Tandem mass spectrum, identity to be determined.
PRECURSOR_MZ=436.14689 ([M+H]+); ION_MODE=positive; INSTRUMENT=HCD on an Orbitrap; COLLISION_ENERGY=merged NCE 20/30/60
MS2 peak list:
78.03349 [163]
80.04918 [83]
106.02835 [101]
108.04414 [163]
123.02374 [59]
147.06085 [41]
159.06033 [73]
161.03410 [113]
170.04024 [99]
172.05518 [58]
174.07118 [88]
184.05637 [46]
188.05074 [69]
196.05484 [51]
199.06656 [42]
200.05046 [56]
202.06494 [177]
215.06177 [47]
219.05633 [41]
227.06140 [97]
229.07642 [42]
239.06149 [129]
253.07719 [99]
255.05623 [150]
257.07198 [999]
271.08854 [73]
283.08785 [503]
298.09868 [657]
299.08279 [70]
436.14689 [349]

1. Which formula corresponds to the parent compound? C24H19F2N3O3
2. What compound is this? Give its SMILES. Cc1noc2nc(-c3ccc(F)cc3)cc(C(=O)N3CCOC(c4cccc(F)c4)C3)c12
